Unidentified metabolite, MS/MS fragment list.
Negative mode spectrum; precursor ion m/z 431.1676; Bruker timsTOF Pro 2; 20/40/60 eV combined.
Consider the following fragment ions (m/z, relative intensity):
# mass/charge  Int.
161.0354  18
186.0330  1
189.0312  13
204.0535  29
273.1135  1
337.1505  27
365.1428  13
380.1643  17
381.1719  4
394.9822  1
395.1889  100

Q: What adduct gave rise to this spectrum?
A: [M+Cl]-
Q: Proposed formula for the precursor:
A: C19H26ClF2N4O3-
Q: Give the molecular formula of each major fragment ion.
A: 395.1889 C19H25F2N4O3-, 365.1428 C17H19F2N4O3-, 161.0354 C8H5N2O2-
Q: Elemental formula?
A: C19H26F2N4O3
Q: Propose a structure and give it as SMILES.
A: CCC1CN(Cc2nc3cc(OC)c(OC)cc3c(=O)[nH]2)CCN1CC(F)F
Q: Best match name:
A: 2-{[4-(2,2-difluoroethyl)-3-ethylpiperazin-1-yl]methyl}-6,7-dimethoxy-3,4-dihydroquinazolin-4-one
